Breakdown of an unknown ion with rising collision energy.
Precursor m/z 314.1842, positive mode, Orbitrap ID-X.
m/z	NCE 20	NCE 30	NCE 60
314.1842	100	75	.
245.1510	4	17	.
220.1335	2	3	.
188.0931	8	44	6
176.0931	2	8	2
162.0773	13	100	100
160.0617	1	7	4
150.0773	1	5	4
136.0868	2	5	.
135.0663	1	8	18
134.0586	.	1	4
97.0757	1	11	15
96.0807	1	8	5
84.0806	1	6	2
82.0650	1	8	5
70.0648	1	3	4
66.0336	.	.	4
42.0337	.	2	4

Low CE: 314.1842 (C14H20N9+) most intense. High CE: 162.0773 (C7H8N5+) most intense.
1. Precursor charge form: [M+H]+
2. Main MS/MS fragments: 245.1510 C12H17N6+, 188.0931 C9H10N5+, 162.0773 C7H8N5+, 135.0663 C6H7N4+, 97.0757 C5H9N2+
3. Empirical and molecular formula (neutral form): C14H19N9
4. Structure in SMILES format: Cc1nnc2ccc(N3CC(N(C)CCn4ccnn4)C3)nn12
5. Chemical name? N-methyl-1-{3-methyl-[1,2,4]triazolo[4,3-b]pyridazin-6-yl}-N-[2-(1H-1,2,3-triazol-1-yl)ethyl]azetidin-3-amine
